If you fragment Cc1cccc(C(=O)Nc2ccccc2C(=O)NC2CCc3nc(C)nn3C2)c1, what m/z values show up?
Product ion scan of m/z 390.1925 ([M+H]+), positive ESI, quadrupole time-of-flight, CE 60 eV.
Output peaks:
65.039:2 90.034:2[C6H4N+] 91.055:100[C7H7+] 119.050:65[C8H7O+] 136.088:4[C7H10N3+] 146.024:10[C8H4NO2+]
CCS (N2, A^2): 188.6
